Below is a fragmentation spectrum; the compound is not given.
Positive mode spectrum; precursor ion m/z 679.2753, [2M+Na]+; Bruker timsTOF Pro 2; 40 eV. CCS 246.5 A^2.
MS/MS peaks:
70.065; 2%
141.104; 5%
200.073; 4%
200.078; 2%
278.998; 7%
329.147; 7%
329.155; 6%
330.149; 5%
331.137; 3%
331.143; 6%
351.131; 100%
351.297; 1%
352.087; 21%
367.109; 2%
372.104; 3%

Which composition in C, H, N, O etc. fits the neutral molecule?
C18H20N2O4
Which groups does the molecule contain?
carboxylic acid; amide; benzene ring; pyrrolidine
Structure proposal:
CC1(C(=O)O)CCN(C(=O)CCc2ncc(-c3ccccc3)o2)C1
